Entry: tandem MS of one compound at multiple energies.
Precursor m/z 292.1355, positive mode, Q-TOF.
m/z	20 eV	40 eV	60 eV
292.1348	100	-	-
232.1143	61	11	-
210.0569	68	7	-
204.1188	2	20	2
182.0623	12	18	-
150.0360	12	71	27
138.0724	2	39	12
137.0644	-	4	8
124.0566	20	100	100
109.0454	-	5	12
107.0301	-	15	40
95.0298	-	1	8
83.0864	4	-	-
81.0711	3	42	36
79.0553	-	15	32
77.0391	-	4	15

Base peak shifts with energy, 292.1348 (C16H19FNO3+) first, then 124.0566 (C7H7FN+) at the top of the ramp.
1. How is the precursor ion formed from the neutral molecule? [M+H]+
2. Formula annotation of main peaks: 232.1143 C14H15FNO+, 210.0569 C10H9FNO3+, 204.1188 C13H15FN+, 182.0623 C9H9FNO2+, 150.0360 C8H5FNO+, 138.0724 C8H9FN+, 124.0566 C7H7FN+, 109.0454 C7H6F+
3. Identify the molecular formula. C16H18FNO3
4. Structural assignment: COC(=O)Cc1ccc(NC(=O)C2CC=CCC2)cc1F
5. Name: methyl 2-[4-(cyclohex-3-ene-1-amido)-2-fluorophenyl]acetate
